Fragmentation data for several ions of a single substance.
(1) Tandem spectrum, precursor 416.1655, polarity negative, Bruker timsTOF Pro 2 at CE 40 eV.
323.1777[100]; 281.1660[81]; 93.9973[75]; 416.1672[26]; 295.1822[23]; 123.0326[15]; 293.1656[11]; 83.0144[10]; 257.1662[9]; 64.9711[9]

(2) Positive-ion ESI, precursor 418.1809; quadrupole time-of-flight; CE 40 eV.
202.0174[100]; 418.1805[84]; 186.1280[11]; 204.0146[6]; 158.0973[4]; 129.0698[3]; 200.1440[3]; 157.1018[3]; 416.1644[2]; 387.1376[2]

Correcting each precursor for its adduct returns 417.1728 from 416.1655 as [M-H]-; 417.1736 from 418.1809 as [M+H]+.
FORMULA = C21H27N3O4S
FRAGMENTS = from the [M-H]- precursor, 323.1777 C20H23N2O2-, 295.1822 C19H23N2O-, 281.1660 C18H21N2O-, 123.0326 C6H5NO2-, 93.9973 CH4NO2S-
SMILES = CNS(=O)(=O)c1cc(C(=O)N2Cc3ccccc3C3(CCN(C)CC3)C2)c(C)o1
